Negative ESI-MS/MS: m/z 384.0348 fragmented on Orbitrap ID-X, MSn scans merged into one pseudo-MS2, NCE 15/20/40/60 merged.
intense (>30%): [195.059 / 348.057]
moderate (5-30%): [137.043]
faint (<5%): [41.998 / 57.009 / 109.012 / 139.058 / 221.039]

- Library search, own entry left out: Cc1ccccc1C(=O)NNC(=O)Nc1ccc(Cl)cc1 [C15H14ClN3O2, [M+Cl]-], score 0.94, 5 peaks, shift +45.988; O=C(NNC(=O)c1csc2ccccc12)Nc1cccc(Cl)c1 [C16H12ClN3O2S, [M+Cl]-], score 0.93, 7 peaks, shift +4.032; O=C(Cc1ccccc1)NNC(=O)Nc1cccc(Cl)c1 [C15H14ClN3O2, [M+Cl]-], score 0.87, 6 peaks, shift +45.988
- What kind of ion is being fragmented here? [M+Cl]-
- What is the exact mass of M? 349.0652
- Candidate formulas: C14H10ClF2N7 (-0.1 ppm), C16H16ClN3O2S (+0.6 ppm), C19H9F2N3O2 (-2.5 ppm), C13H14ClF6NO (-4.0 ppm), C9H19Cl2FN5O2P (+4.7 ppm); 52 CHNOPSFCl formulas within 5 ppm
- Formula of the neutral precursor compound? C16H16ClN3O2S
- Calculated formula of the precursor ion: C16H16Cl2N3O2S-
- Molecular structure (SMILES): c12c(C(=O)NNC(=O)Nc3cccc(Cl)c3)csc1CCCC2
